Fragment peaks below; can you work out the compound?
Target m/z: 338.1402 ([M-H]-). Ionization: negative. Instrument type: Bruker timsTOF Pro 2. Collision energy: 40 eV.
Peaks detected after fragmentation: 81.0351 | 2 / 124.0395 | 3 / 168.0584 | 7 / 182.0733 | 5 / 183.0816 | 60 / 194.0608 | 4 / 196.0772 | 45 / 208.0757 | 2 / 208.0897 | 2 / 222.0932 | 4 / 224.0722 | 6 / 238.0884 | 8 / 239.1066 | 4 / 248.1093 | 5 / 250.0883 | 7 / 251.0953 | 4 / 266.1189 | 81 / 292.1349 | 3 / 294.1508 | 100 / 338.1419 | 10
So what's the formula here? C20H21NO4
Q: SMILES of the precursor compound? COc1cccc(-c2ccc(CNC(=O)C3CC(C(=O)O)C3)cc2)c1
